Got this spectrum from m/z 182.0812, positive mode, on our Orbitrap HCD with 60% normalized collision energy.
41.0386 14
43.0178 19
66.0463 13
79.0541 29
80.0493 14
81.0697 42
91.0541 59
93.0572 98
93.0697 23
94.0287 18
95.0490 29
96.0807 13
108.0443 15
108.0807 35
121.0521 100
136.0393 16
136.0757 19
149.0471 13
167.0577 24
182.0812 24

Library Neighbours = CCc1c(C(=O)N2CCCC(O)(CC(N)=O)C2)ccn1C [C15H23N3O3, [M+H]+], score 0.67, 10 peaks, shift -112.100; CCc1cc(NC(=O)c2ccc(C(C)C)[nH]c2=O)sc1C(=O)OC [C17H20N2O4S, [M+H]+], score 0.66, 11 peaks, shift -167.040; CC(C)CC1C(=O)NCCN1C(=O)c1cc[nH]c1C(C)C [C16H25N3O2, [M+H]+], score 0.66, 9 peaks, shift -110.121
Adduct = [M+H]+
Candidate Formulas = C9H11NO3 (+0.2 ppm), C7H13F2NS (+1.4 ppm), C4H12ClN5O (+4.9 ppm)
Formula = C9H11NO3
Smiles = CC(C)c1ccc(C(=O)O)c(=O)[nH]1
